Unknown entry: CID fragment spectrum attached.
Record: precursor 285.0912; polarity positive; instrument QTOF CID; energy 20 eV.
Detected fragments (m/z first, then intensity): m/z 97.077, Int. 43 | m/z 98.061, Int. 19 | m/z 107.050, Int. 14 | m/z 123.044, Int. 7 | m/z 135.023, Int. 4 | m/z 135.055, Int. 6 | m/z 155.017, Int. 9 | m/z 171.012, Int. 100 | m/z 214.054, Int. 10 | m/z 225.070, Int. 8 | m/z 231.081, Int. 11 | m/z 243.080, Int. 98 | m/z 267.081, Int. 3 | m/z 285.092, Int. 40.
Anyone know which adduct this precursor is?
[M+H]+
What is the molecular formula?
C12H16N2O4S
Identify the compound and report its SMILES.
COc1ccc(S(=O)(=O)N2CCNC(=O)CC2)cc1
